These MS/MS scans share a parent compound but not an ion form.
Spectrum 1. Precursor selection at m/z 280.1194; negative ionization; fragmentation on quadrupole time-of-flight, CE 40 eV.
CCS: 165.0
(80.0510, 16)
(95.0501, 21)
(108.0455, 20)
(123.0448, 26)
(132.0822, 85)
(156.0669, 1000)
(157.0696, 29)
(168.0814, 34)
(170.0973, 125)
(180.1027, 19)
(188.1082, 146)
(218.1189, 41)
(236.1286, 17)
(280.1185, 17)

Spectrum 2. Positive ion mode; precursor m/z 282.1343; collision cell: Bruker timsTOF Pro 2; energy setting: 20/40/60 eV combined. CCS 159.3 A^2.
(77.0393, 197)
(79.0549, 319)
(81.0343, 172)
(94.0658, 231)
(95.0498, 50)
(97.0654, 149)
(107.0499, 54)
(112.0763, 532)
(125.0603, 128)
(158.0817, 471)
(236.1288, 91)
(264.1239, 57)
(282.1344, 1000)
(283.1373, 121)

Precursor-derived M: 281.1267 from 280.1194 as [M-H]-, 281.1270 from 282.1343 as [M+H]+.
Best-fit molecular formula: C14H19NO5. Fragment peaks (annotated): from the [M-H]- precursor, 218.1189 C13H16NO2-, 188.1082 C12H14NO-, 170.0973 C12H12N-, 156.0669 C7H10NO3-, 132.0822 C9H10N-. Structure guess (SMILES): C1CC2OC1CC2C(=O)N1C(C(=O)O)CC2OCCC21.
